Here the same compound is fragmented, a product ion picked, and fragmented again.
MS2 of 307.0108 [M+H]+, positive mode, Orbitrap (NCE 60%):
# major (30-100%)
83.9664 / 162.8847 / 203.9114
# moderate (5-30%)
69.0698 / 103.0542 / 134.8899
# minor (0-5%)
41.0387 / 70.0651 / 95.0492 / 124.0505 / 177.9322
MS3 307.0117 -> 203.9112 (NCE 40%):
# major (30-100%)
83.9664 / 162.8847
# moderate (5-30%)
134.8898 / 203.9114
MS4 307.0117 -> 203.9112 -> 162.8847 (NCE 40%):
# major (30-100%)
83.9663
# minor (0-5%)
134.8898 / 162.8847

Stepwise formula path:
C10H16BrN2O2S+ -(C5H13NO)-> C5H3BrNOS+ -(C2H3N)-> C3BrOS+
{"formula": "C10H15BrN2O2S", "smiles": "Cc1nsc(Br)c1C(=O)NC(C)CC(C)O"}
